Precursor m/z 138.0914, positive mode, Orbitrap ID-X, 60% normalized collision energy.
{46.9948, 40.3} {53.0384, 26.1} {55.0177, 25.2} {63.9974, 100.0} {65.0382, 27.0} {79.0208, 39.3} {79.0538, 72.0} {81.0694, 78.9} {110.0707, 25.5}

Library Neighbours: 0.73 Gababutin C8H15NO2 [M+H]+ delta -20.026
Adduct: [M+H-H2O]+
Candidate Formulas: C8H13NO2 (+0.4 ppm)
Formula: C8H13NO2
Precursor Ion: C8H12NO+
